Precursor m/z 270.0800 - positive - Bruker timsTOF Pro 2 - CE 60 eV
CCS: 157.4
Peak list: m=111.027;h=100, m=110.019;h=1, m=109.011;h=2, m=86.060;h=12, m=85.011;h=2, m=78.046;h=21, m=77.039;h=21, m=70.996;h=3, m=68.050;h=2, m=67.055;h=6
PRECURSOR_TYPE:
[M+H]+
Best-fit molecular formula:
C12H15NO4S
Deduced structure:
Cc1ccc(CC(=O)N2CCOC(C(=O)O)C2)s1
Assigned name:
4-[2-(5-methylthiophen-2-yl)acetyl]morpholine-2-carboxylic acid
